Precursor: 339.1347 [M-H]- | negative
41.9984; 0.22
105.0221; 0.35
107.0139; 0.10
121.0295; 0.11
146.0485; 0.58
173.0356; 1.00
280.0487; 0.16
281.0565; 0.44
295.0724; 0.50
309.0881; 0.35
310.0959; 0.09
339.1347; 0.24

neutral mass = 340.1423
candidate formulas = C19H20N2O4 (-1.0 ppm), C11H22ClFN6O3 (-1.8 ppm), C12H26ClN4O3P (-3.3 ppm); 31 CHNOPSFCl formulas within 5 ppm
formula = C19H20N2O4
diagnostic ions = 41.9984 = cyanate
smiles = CCOc1ccc(C(=O)Nc2ccc3c(c2)CC(=O)N3)cc1OCC
instrument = Orbitrap ID-X, MSn scans merged into one pseudo-MS2
collision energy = stepped or merged NCE 20/40/45/60
